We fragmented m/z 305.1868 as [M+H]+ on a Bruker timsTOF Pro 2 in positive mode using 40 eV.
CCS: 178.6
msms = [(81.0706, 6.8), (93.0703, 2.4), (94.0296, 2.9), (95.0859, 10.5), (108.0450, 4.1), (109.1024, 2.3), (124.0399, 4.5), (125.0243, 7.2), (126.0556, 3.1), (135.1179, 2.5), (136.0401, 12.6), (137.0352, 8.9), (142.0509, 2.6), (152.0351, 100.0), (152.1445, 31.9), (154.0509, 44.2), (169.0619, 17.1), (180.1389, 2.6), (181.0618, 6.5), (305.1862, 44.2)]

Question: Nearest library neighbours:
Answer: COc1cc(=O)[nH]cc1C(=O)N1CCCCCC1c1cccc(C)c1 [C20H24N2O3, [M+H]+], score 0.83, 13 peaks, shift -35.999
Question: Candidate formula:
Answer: C17H24N2O3
Question: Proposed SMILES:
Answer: C1CCCCC1C1CCCN1C(=O)c1c[nH]c(=O)cc1OC
